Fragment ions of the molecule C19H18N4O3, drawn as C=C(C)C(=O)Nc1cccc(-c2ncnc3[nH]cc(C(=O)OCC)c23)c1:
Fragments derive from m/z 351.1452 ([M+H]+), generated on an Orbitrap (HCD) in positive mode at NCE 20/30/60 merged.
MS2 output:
69.0332/1.00
305.1037/0.15
41.0385/0.11
351.1451/0.08
287.0934/0.05
53.0021/0.04
249.0770/0.03
